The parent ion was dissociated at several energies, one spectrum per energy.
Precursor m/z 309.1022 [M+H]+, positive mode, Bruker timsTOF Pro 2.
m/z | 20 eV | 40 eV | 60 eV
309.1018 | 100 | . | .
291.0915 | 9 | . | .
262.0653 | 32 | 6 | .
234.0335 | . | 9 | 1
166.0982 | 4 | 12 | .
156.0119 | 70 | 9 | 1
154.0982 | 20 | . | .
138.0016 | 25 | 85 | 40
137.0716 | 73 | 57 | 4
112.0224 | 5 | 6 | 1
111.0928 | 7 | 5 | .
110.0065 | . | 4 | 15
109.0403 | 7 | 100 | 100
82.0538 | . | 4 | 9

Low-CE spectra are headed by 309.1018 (C13H17N4O3S+); high-CE spectra are headed by 109.0403 (C5H5N2O+).
Fragments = 262.0653 C12H12N3O2S+, 166.0982 C8H12N3O+, 156.0119 C6H6NO2S+, 154.0982 C7H12N3O+, 138.0016 C6H4NOS+, 137.0716 C7H9N2O+, 110.0065 C5H4NS+, 109.0403 C5H5N2O+
Formula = C13H16N4O3S
Name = 2-{2-[(1-ethyl-3-methyl-1H-pyrazol-5-yl)formamido]ethyl}-1,3-thiazole-4-carboxylic acid
Smiles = CCn1nc(C)cc1C(=O)NCCc1nc(C(=O)O)cs1
